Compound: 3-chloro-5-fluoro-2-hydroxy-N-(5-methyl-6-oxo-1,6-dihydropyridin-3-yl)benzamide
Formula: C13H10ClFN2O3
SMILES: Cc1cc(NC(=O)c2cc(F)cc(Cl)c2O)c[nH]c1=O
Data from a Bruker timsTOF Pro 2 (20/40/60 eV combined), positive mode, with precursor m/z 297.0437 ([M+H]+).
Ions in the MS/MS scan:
{297.044, 0.43}
{125.071, 1.00}
{107.061, 0.45}
{80.049, 0.15}
